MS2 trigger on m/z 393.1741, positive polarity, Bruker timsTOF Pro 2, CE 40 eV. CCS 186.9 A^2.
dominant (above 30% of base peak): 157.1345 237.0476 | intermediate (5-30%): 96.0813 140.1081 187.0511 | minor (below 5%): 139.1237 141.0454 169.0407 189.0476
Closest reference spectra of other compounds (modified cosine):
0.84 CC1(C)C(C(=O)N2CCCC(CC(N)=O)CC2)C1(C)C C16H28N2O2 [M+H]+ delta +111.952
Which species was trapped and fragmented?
[M+H]+
Formula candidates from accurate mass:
C19H22F2N4O3 (+2.1 ppm), C13H31Cl2FN6S (-6.1 ppm), C17H32Cl2F2O3 (-7.2 ppm), C12H30Cl2N6O4 (-9.5 ppm); 117 CHNOPSFCl formulas within 10 ppm
Determine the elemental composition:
C19H22F2N4O3
Rings/DBs:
10
Compound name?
3-(1-{3-[3-(difluoromethoxy)phenyl]-1H-pyrazole-4-carbonyl}piperidin-3-yl)propanamide
Please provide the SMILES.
NC(=O)CCC1CCCN(C(=O)c2c[nH]nc2-c2cccc(OC(F)F)c2)C1
